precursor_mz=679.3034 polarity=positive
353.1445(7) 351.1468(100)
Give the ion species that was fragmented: [2M+Na]+. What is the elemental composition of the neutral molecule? C14H24N4O3S. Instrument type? Bruker timsTOF Pro 2. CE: 40 eV. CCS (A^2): 243.2.
